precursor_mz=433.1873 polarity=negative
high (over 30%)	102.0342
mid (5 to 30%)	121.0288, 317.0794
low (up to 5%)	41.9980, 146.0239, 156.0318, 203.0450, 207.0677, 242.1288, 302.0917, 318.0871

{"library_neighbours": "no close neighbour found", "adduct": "[M-H]-", "formula": "C24H26N4O4", "precursor_ion": "C24H25N4O4-", "rdbe": "14", "smiles": "COC(=O)c1ccc(C(=O)NCc2nn(CCN3CCCC3)c(=O)c3ccccc23)cc1", "instrument": "Orbitrap ID-X", "collision_energy": "NCE 60%"}
